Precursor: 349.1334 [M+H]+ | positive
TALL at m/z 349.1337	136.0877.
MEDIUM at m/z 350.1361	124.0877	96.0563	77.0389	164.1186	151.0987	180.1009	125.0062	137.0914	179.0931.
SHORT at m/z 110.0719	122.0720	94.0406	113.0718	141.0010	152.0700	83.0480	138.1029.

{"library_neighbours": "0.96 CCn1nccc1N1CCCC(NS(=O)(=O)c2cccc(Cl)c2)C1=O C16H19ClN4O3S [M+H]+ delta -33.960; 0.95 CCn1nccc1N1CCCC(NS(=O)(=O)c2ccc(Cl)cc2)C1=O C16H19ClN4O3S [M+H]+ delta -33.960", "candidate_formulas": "C17H26Cl2O3 (+0.6 ppm), C16H20N4O3S (+1.5 ppm), C11H20F4N4O2S (+5.2 ppm); 86 CHNOPSFCl formulas within 10 ppm", "formula": "C16H20N4O3S", "precursor_ion": "C16H21N4O3S+", "fragments": "136.0877 C7H10N3+, 124.0877 C6H10N3+, 96.0563 C4H6N3+", "diagnostic_ions": "77.0389 = phenyl", "smiles": "CCn1nccc1N1CCCC(NS(=O)(=O)c2ccccc2)C1=O", "instrument": "Bruker timsTOF Pro 2", "collision_energy": "stepped 20/40/60 eV", "ccs": "178.5"}
